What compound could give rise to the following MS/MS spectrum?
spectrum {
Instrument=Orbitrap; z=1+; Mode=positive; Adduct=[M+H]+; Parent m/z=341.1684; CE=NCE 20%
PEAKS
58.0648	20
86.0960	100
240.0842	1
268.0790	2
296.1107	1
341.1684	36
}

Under [M+H]+, neutral M equals 341.1684 - 1.0073 = 340.1611 Da.
formula_candidates=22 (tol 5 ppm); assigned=C20H24N2OS; error=+0.6 ppm; rdbe=10
Product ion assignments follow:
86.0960 C5H12N+, loss of C15H13NOS
58.0648 C3H8N+, loss of C17H17NOS; dimethyliminium
Candidate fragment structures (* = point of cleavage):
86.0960 *CCCN(C)C
58.0648 *CN(C)C
What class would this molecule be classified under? Phenothiazines
Taken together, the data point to Propionylpromazine (C20H24N2OS; CCC(=O)c1ccc2c(c1)N(CCCN(C)C)c1ccccc1S2).
